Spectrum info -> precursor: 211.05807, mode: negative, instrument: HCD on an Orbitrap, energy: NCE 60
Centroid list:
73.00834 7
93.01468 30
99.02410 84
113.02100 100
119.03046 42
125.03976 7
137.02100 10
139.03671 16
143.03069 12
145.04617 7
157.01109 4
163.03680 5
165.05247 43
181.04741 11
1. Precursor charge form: [M-H]-
2. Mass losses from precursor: CH2O (formaldehyde) to 181.04741, CH2O2 (formic acid (or H2O + CO)) to 165.05247
3. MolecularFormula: C11H10F2O2
4. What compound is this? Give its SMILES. CC1(c2ccc(F)c(F)c2)CC1C(=O)O
5. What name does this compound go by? 2-(3,4-difluorophenyl)-2-methylcyclopropane-1-carboxylic acid
